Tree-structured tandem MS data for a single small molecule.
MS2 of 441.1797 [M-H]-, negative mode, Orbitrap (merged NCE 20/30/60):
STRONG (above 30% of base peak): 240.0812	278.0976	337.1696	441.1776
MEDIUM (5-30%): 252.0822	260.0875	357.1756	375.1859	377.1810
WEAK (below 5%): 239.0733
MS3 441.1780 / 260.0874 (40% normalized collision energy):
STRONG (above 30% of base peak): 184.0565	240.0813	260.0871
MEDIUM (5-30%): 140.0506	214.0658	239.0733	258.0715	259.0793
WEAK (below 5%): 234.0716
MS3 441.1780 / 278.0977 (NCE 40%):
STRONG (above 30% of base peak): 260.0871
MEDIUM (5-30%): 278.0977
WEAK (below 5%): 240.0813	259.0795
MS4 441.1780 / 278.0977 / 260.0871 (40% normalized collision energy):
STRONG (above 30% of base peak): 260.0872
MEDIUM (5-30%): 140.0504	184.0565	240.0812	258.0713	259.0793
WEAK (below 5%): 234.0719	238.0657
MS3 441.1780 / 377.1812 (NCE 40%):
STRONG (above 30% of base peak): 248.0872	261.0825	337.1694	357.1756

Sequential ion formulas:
C25H24F3N2O2-, minus C7H13F2NO2 gives C18H11FN-
C25H24F3N2O2-, minus CHFO2 gives C24H23F2N2-
Formula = C25H25F3N2O2
Smiles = c1ccc2c3c([nH]c2c1)C(c1c(F)cc(C=CC(=O)O)cc1F)N(CC(C)(C)F)C(C)C3
